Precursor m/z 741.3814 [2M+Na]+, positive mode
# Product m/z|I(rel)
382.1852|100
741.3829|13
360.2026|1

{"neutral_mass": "359.1957", "formula": "C18H25N5O3", "instrument": "Bruker timsTOF Pro 2", "collision_energy": "20 eV", "ccs": "269.9"}
